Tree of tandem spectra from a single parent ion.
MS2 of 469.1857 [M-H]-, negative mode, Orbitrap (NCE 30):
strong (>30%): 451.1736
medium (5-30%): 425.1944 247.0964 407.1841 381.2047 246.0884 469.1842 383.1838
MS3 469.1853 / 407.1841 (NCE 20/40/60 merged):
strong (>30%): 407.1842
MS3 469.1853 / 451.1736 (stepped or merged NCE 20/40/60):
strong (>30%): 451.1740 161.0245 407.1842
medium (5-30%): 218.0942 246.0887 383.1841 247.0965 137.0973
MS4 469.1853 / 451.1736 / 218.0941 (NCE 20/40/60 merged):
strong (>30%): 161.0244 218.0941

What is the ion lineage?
C26H29O8-, minus CH2O3 gives C25H27O5-
C26H29O8-, minus H2O gives C26H27O7-, minus C13H13O4 gives C13H14O3-
{"formula": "C26H30O8", "class": "Phenylpropanoids and polyketides > Isocoumarins and derivatives", "smiles": "CCCCCc1cc2cc(O)cc(Oc3c(O)cc(O)c(C(=O)O)c3CCCCC)c2c(=O)o1"}
